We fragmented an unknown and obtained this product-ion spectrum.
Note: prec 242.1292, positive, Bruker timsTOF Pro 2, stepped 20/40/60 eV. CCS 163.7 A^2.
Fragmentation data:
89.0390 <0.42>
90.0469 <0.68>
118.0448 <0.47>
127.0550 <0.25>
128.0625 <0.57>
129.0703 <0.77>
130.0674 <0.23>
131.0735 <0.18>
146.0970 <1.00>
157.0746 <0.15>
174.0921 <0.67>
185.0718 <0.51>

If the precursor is [M+H]+, then M = 242.1292 - 1.0073 = 241.1219 Da.
10 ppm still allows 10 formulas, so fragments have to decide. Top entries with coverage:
C14H15N3O +1.7 ppm, 86%
C11H16FN3O2 -3.0 ppm, 52%
C7H12FN9 +8.1 ppm, 66%
The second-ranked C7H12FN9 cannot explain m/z 174.0921, whereas C14H15N3O assigns it as C11H12NO+.
We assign C14H15N3O, which fits the MS/MS peaks best (+1.7 ppm; RDBE = 9).
How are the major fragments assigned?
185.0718 C11H9N2O+, loss of C3H7N
174.0921 C11H12NO+, loss of C3H4N2
146.0970 C10H12N+, loss of C4H4N2O
131.0735 C9H9N+, loss of C5H7N2O
130.0674 C9H8N+, loss of C5H8N2O
90.0469 C7H6+, loss of C7H10N3O
89.0390 C7H5+, loss of C7H11N3O
Here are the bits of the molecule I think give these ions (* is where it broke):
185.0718 *C(=O)c1ccc(Cn2cccn2)cc1
174.0921 *Cc1ccc(C(=O)NC2CC2)cc1
90.0469 *Cc1ccc(*)cc1
89.0390 *Cc1ccc(*)cc1
Answer: C14H15N3O, O=C(NC1CC1)c1ccc(Cn2cccn2)cc1
